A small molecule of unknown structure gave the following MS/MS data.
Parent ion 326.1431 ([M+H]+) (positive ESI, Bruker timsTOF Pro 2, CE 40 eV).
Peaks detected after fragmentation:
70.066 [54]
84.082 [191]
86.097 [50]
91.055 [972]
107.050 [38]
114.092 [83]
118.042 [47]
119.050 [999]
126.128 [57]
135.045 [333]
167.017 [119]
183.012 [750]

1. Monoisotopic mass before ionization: 325.1348
2. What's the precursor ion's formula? C16H24NO4S+
3. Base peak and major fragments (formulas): 183.012 C8H7O3S+; 119.050 C8H7O+; 91.055 C7H7+
4. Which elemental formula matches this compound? C16H23NO4S
5. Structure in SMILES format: CCC1CN(S(=O)(=O)c2cccc3c2OCC3)CC(CC)O1
6. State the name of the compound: 4-(2,3-dihydro-1-benzofuran-7-sulfonyl)-2,6-diethylmorpholine
